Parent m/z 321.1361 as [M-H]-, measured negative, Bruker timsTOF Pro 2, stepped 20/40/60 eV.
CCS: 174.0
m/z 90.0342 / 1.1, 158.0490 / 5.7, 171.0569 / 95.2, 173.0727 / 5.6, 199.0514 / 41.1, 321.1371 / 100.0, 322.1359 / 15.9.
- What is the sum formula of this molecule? C18H18N4O2
- Report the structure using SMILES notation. Cc1cccnc1CNC(=O)CCc1nc2ccccc2c(=O)[nH]1
